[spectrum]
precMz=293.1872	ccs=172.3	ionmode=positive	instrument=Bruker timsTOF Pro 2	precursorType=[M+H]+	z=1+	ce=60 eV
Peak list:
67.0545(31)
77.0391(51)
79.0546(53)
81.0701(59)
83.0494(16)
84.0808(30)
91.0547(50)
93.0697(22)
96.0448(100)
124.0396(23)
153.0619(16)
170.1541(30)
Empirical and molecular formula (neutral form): C16H24N2O3. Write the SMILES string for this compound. Cc1cc(CC(=O)N2CCCC(C3CCOCC3)C2)no1.
